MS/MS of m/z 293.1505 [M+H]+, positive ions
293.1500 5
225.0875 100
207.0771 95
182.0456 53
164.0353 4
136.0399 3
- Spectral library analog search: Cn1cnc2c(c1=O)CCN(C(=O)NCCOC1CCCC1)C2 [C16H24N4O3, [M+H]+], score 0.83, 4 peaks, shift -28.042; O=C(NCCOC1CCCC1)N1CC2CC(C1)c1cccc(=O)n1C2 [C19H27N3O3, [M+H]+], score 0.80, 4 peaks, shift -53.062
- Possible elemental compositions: C12H21FN2O5 (-0.8 ppm), C15H20N2O4 (+3.1 ppm), C13H25FN2S2 (-3.7 ppm), C15H23ClF2O (+9.2 ppm); 24 CHNOPSFCl formulas within 10 ppm
- What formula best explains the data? C15H20N2O4
- Precursor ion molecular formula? C15H21N2O4+
- Connectivity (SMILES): Cc1nc(C(=O)NCCOC2CCCC2)ccc1C(=O)O
- Instrument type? Bruker timsTOF Pro 2
- Which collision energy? 20 eV
- Collision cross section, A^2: 173.8
